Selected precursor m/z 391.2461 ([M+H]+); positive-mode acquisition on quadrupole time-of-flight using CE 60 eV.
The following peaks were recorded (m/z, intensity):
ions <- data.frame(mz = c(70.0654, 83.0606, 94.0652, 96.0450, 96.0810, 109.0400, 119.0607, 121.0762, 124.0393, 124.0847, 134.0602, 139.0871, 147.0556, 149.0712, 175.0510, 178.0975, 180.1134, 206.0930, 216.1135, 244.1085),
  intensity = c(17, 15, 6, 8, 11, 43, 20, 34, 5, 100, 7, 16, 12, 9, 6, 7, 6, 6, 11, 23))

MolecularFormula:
C19H30N6O3
Which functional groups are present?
amide; lactam; tertiary amine; piperidine; pyrazole
In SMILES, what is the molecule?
CN(C)C(=O)CN1CCC(NC(=O)C2CC(=O)N(C)C2c2ccnn2C)CC1
